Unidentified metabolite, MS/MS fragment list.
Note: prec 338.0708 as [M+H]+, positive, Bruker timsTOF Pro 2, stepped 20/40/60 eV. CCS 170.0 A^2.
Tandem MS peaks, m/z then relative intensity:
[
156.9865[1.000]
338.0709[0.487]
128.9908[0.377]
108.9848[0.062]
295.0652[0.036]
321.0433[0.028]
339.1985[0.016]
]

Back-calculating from [M+H]+, 338.0708 - 1.0073 yields a neutral mass of 337.0635 Da.
Taking C15H13ClFN3O3 from the 93 candidates at 10 ppm (+1.7 ppm error, RDBE 10).
Candidate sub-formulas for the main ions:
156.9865 C7H3ClFO+, loss of C8H11N3O2
128.9908 C6H3ClF+, loss of C9H11N3O3
Substructure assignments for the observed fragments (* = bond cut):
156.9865 *C(=O)c1cc(F)ccc1Cl
128.9908 *c1cc(F)ccc1Cl
It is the C15H13ClFN3O3 compound drawn as O=C(c1cc(F)ccc1Cl)N1CCC(c2cc(=O)[nH]c(=O)[nH]2)C1.
